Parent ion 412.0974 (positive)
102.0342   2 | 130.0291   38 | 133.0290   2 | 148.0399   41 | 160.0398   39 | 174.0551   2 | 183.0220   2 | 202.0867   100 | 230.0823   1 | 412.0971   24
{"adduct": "[M+H]+", "neutral_mass": "411.0889", "candidate_formulas": "C20H17N3O5S (+3.0 ppm), C18H19F2N3O2S2 (+3.5 ppm), C14H15F5N5O2P (+4.3 ppm); 205 CHNOPSFCl formulas within 10 ppm", "formula": "C20H17N3O5S", "smiles": "C(C)(C)C(C(=O)OCc1cc(=O)n2ccsc2n1)N1C(=O)c2ccccc2C1=O", "instrument": "Bruker timsTOF Pro 2", "collision_energy": "stepped 20/40/60 eV", "ccs": "191.1"}
